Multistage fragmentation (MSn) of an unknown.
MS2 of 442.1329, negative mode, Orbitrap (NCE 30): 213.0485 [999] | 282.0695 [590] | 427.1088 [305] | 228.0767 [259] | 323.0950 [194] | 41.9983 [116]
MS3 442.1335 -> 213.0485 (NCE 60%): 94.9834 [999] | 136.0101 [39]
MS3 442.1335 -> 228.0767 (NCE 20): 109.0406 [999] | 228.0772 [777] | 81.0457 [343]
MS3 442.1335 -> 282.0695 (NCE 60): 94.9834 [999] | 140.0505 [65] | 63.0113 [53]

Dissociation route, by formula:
C24H20N5O2S- -(C12H11N3O2)-> C12H9N2S-
C24H20N5O2S- -(C12H10N2S)-> C12H10N3O2-
Precursor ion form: [M-H]-
Empirical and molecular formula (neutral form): C24H21N5O2S
Annotated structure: Cc1nn(-c2ccccc2)c2sc(C(=O)Nc3c(C)n(C)n(-c4ccccc4)c3=O)cc12
